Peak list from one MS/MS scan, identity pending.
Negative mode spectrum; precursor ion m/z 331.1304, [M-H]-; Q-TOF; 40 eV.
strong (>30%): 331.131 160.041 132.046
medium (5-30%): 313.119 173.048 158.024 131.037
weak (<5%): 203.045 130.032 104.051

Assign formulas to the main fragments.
160.041 C9H6NO2-; 132.046 C8H6NO-; 131.037 C8H5NO-
Propose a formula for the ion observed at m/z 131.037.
C8H5NO-
Determine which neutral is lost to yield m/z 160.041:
C8H13NO3
From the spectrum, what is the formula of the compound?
C17H20N2O5
Which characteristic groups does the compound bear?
amide; alcohol; pyridine; furan
Output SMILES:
O=C(NCC1(CCO)CCOC1)c1ccc(-c2ccco2)[nH]c1=O
